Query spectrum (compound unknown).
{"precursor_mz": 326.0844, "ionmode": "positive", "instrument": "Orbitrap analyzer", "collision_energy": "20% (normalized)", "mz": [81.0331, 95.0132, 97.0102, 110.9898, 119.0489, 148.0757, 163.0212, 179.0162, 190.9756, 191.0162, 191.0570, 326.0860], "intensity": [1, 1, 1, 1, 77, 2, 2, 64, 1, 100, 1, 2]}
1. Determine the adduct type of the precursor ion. [M+H]+
2. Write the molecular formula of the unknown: C18H15NO3S
3. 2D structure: Cc1ccccc1C(=O)NCc1ccc(C(=O)c2ccco2)s1
